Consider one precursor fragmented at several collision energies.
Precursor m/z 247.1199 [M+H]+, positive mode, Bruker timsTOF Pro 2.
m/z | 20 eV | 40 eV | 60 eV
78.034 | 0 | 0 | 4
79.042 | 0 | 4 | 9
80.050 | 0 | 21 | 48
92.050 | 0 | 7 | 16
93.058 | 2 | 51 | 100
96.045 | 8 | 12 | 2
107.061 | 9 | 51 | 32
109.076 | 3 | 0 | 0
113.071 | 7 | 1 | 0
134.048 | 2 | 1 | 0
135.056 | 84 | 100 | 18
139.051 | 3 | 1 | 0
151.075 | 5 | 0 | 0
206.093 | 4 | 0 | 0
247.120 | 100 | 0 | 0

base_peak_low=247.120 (C12H15N4O2+); base_peak_high=93.058 (C6H7N+)
Fragments	135.056 C7H7N2O+, 107.061 C6H7N2+, 96.045 C5H6NO+, 93.058 C6H7N+, 92.050 C6H6N+, 80.050 C5H6N+
Formula	C12H14N4O2
Name	3-[(3-methyl-1,2-oxazol-5-yl)methyl]-1-[(pyridin-4-yl)methyl]urea
Smiles	c1c(C)noc1CNC(=O)NCc1ccncc1
